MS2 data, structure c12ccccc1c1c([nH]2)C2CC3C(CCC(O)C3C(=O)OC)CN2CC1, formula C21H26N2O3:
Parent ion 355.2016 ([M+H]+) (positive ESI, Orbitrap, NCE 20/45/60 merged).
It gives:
117.070 0.073
144.081 0.750
158.096 0.045
192.102 0.050
194.118 0.067
212.128 0.101
224.128 0.085
355.202 1.000
